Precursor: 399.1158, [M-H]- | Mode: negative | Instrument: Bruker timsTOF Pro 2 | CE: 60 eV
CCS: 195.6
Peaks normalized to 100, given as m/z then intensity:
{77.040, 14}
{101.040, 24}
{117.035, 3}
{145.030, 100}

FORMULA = C21H18F2N2O4
FRAGMENTS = 145.030 C9H5O2-, 117.035 C8H5O-, 101.040 C8H5-, 77.040 C6H5-
RDBE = 13
GROUPS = amide, aniline nitrogen, benzene ring, pyrrolidine
SMILES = O=C(NC1CCN(c2ccccc2OC(F)F)C1)c1cc(=O)c2ccccc2o1
